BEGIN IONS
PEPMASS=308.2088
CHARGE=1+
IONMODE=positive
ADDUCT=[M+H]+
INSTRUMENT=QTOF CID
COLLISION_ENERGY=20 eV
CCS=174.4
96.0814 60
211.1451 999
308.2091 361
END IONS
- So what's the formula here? C15H25N5O2
- Enter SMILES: Cc1nc(C)n(C2CCCN(CC(=O)N3CCOCC3)C2)n1
